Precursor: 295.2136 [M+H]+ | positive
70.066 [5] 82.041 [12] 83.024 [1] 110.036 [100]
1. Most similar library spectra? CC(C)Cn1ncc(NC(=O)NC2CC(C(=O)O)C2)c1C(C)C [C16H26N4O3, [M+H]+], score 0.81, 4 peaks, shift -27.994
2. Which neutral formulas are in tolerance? C8H26N10S (+0.2 ppm), C12H27FN4O3 (-1.3 ppm), C15H26N4O2 (+2.5 ppm), C14H31ClN2O2 (-3.7 ppm), C12H30N4O2S (-8.9 ppm); 10 CHNOPSFCl formulas within 10 ppm
3. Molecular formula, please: C15H26N4O2
4. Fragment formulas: 110.036 C4H4N3O+, 82.041 C3H4N3+, 70.066 C4H8N+
5. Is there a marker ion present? 70.066 = pyrrolinium (proline/pyrrolidine immonium)
6. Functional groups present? urea, pyrrolidine, pyrazole
7. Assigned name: 3-(2-methylpropoxy)-N-[1-(propan-2-yl)-1H-pyrazol-4-yl]pyrrolidine-1-carboxamide
8. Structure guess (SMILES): CC(C)COC1CCN(C(=O)Nc2cnn(C(C)C)c2)C1
9. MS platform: Bruker timsTOF Pro 2
10. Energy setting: 60 eV
11. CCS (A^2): 183.9
